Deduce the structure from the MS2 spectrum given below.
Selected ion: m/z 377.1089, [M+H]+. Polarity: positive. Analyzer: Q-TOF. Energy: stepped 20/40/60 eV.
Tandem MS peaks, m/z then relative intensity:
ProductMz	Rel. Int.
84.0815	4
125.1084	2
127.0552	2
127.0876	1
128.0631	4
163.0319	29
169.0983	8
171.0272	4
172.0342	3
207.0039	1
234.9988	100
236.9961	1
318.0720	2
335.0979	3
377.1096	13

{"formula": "C19H21ClN2O2S", "groups": "amide, benzene ring, piperidine, thiophene, aryl chloride", "smiles": "CC(=O)NC1CCCN(C(=O)c2cc(C)c(-c3cccc(Cl)c3)s2)C1"}
